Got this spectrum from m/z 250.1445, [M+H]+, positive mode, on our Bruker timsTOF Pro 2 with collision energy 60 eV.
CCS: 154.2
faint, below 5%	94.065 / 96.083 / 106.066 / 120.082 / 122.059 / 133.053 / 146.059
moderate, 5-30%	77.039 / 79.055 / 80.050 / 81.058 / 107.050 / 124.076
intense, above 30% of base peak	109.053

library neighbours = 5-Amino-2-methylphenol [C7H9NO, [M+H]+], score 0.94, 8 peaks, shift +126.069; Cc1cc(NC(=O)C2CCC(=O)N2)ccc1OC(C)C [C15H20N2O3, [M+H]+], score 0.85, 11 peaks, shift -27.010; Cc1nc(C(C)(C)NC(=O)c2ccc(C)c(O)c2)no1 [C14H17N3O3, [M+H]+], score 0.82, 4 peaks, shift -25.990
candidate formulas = C14H19NO3 (+2.9 ppm), C12H21F2NS (+3.8 ppm), C9H20ClN5O (+6.4 ppm), C12H16FN5 (-7.0 ppm); 8 CHNOPSFCl formulas within 10 ppm
formula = C14H19NO3
rdbe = 6
smiles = CCC(=O)Nc1ccc(C)c(OC2CCOC2)c1
name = N-[4-methyl-3-(oxolan-3-yloxy)phenyl]propanamide
